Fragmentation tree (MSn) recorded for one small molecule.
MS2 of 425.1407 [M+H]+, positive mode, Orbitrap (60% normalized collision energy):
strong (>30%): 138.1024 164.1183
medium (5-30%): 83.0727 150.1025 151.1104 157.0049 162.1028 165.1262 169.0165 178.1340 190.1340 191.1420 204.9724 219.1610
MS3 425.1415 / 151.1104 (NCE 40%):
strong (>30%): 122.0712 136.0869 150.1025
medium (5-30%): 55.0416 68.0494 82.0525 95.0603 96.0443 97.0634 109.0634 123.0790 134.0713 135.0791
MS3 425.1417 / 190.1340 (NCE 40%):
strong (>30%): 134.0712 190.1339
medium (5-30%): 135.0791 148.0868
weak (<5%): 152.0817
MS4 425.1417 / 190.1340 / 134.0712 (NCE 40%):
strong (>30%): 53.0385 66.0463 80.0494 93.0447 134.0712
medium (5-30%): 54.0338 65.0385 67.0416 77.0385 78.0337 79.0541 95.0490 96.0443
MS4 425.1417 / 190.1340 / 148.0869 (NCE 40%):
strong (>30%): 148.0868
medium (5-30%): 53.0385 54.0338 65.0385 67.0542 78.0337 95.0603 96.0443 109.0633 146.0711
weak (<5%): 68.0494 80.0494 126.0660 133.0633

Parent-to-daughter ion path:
C19H26ClN4O3S+, minus C11H13ClNO3S gives C8H13N3+
C19H26ClN4O3S+, minus C8H10ClNO3S gives C11H16N3+, minus C4H8 gives C7H8N3+
C19H26ClN4O3S+, minus C8H10ClNO3S gives C11H16N3+, minus C3H6 gives C8H10N3+
1. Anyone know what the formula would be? C19H25ClN4O3S
2. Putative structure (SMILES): COc1ccc(S(=O)(=O)N2CCCC(c3nnc4n3CCCCC4)C2)cc1Cl
